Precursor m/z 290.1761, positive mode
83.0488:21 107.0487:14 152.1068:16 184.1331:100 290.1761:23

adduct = [M+H]+
formula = C17H23NO3
smiles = c1ccc2c(c1)OC(C)(C)CN(CC1(C(=O)OC)CC1)C2
instrument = Orbitrap ID-X
collision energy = NCE 30%
